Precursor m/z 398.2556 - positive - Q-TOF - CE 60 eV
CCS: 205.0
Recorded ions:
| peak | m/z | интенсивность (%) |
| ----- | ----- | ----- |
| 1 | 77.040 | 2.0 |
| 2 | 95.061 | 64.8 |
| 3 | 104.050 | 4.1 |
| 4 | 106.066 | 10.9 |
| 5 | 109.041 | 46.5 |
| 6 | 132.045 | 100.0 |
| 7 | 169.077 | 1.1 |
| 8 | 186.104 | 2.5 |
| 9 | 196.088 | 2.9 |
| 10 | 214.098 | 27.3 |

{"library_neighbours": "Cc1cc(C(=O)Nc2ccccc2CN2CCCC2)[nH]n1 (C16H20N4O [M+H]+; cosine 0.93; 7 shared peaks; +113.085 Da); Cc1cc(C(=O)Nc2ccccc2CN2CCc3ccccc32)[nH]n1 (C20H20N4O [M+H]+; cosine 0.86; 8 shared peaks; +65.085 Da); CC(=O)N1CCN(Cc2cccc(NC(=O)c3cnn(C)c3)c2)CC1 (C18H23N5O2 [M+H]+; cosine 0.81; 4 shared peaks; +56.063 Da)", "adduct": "[M+H]+", "formula": "C22H31N5O2", "diagnostic_ions": "77.040 = phenyl", "rdbe": "10", "smiles": "Cc1cc(C(=O)Nc2ccccc2CN2CCCC(C(N)=O)C2)nn1C(C)(C)C"}
